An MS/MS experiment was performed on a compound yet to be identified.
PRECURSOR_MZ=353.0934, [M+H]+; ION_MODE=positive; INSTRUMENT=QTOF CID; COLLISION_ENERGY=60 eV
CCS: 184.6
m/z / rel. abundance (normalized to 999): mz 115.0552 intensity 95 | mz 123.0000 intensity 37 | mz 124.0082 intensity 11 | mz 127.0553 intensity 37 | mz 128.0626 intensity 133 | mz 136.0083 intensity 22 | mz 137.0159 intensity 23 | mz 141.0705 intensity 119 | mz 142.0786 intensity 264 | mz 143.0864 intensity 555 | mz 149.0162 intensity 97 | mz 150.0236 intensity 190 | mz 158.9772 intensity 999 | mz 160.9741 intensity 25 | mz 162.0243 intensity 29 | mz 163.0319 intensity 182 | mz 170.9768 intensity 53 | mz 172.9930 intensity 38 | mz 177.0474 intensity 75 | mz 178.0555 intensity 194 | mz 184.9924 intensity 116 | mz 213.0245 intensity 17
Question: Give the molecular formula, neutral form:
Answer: C16H18Cl2N4O
Question: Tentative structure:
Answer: O=C(CCn1ccnn1)N1CCC(c2c(Cl)cccc2Cl)CC1
